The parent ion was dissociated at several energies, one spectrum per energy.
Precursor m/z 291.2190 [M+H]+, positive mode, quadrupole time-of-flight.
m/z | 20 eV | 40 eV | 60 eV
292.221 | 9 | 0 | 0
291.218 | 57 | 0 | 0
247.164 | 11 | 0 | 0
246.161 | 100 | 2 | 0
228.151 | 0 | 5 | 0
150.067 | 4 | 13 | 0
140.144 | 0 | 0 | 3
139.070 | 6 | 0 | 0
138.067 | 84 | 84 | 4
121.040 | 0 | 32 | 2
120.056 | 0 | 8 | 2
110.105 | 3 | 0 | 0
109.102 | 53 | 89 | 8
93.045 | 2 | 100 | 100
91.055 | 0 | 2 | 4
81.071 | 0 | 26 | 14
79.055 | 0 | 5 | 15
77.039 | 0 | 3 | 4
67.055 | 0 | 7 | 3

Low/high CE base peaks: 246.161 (C14H20N3O+) / 93.045 (C5H5N2+).
Predicted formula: C16H26N4O
Predicted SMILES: Cc1nccc(C(=O)NCC2(N(C)C)CCCCCC2)n1
